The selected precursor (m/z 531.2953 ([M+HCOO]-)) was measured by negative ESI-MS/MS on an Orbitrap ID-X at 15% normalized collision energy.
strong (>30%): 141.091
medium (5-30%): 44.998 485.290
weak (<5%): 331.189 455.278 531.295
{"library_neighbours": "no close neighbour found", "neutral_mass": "486.2981", "candidate_formulas": "C30H43FO2S (+0.7 ppm), C15H36F6N10O (-1.4 ppm), C29H42O6 (-2.1 ppm), C20H44FN4O6P (-2.4 ppm); 57 CHNOPSFCl formulas within 5 ppm", "formula": "C29H42O6", "fragments": "485.290 C29H41O6-, 141.091 C8H13O2-, 44.998 CHO2-", "neutral_losses": "CH2O2 (formic acid from the adduct) to 485.290", "class": "Pregnane steroids", "groups": "ester; ketone; alcohol; steroid-type tetracycle", "smiles": "C1CC(O)(C(=O)COC(=O)CCC2CCCC2)C2(C)CC(O)C3C(CCC4=CC(=O)CCC43C)C12", "name": "Hydrocortisone cypionate"}
